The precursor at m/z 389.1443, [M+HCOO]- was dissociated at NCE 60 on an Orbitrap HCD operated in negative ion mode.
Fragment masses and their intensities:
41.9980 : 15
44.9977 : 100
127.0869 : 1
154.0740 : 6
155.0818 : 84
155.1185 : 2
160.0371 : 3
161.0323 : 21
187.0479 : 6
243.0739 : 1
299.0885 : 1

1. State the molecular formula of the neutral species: C15H19F3N4O2
2. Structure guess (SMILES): c1(C(F)(F)F)cc(N2CCN(C(=O)NCC(C)C)CC2=O)ccn1
3. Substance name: N-(2-Methylpropyl)-3-oxo-4-[2-(trifluoromethyl)pyridin-4-yl]piperazine-1-carboxamide
